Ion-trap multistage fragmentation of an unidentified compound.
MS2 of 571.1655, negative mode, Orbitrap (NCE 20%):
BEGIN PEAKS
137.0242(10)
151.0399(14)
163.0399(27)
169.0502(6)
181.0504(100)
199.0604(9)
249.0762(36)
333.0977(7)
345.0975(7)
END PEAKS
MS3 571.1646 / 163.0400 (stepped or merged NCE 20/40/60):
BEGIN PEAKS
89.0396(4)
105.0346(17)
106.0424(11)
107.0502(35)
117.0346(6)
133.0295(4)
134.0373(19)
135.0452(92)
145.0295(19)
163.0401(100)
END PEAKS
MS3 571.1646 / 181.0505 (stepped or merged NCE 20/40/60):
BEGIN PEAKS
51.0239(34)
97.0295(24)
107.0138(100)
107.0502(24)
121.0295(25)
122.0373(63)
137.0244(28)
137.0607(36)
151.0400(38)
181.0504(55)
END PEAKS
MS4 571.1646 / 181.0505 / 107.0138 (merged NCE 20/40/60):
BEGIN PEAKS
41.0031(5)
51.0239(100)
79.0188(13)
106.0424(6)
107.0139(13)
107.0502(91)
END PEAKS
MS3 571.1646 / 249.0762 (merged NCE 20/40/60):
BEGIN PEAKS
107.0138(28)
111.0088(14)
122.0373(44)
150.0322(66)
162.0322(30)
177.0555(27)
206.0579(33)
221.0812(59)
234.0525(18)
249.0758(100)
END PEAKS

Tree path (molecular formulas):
C25H31O15-, minus C16H24O12 gives C9H7O3-
C25H31O15-, minus C16H22O11 gives C9H9O4-, minus C3H6O2 gives C6H3O2-
C25H31O15-, minus C12H18O10 gives C13H13O5-
Anyone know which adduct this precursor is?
[M+HCOO]-
Which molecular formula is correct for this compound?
C24H30O13
What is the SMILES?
COc1ccc(C(=O)OC2C3C=COC(OC4OC(CO)C(O)C(O)C4O)C3C3(CO)OC23)cc1OC
Identify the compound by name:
6-O-Veratroylcatalpol
